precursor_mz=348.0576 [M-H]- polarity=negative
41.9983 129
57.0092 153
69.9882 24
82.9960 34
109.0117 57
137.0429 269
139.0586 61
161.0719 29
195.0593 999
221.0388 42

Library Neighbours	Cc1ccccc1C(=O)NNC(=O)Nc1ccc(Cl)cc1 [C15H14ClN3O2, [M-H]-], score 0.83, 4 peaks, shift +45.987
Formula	C16H16ClN3O2S
Fragments	221.0388 C10H9N2O2S-; 195.0593 C9H11N2OS-; 139.0586 C8H11S-; 137.0429 C8H9S-; 109.0117 C6H5S-; 82.9960 C4H3S-; 57.0092 CHN2O-; 41.9983 CNO-
Groups	amide; urea; benzene ring; thiophene; aryl chloride
Smiles	O=C(NNC(=O)c1csc2c1CCCC2)Nc1cccc(Cl)c1
Name	N-(3-chlorophenyl)-2-(4,5,6,7-tetrahydro-1-benzothien-3-ylcarbonyl)hydrazinecarboxamide
Instrument	Orbitrap ID-X, MSn scans merged into one pseudo-MS2
Collision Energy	NCE 20/30/40/60 merged
